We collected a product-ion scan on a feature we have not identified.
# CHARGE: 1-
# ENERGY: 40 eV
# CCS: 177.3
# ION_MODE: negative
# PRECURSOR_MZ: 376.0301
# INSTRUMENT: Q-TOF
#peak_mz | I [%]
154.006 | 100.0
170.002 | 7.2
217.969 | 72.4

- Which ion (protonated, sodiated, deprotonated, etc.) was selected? [M+Cl]-
- What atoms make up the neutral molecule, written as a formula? C14H16ClN3O3S
- Structure, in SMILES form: N#CCN(C1CCCC1)S(=O)(=O)c1cc(Cl)cc(C(N)=O)c1
- Best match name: 3-chloro-5-[(cyanomethyl)(cyclopentyl)sulfamoyl]benzamide
